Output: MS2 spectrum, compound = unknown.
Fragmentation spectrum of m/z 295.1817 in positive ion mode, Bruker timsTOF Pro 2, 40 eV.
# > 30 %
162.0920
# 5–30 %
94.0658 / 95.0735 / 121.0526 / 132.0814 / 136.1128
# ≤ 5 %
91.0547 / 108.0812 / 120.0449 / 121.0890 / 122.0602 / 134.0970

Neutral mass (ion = [M+H]+): 295.1817 - 1.0073 = 294.1744 Da.
My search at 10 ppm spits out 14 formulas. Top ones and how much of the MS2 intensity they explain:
C16H23FN2O2 +0.2 ppm, 100%
C19H22N2O +4.1 ppm, 100%
C9H20F2N8O +5.5 ppm, 88%
C16H26N2OS -7.3 ppm, 100%
C12H19FN8 +9.4 ppm, 34%
Parsimony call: C19H22N2O (+4.1 ppm, RDBE 10) beats C16H23FN2O2, which covers the fragments equally but needs more heteroatom kinds.
Fragment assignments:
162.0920 C10H12NO+, loss of C9H11N
136.1128 C9H14N+, loss of C10H9NO
132.0814 C9H10N+, loss of C10H13NO
121.0526 C7H7NO+, loss of C12H16N
120.0449 C7H6NO+, loss of C12H17N
95.0735 C6H9N+, loss of C13H14NO
94.0658 C6H8N+, loss of C13H15NO
Note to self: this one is Cc1cc(C(=O)Nc2ccc3c(c2)CCC3)c(C)n1C1CC1, C19H22N2O.
